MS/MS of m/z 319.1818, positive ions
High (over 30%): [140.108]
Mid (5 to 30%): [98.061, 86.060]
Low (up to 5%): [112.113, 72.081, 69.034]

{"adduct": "[M+H]+", "formula": "C18H23FN2O2", "fragments": "140.108 C8H14NO+; 98.061 C5H8NO+; 86.060 C4H8NO+", "diagnostic_ions": "72.081 = valine immonium", "smiles": "CC(C)C(C(=O)NC1CC1c1ccc(F)cc1)N1CCCC1=O", "name": "N-[2-(4-fluorophenyl)cyclopropyl]-3-methyl-2-(2-oxopyrrolidin-1-yl)butanamide", "instrument": "Bruker timsTOF Pro 2", "collision_energy": "40 eV", "ccs": "180.9"}
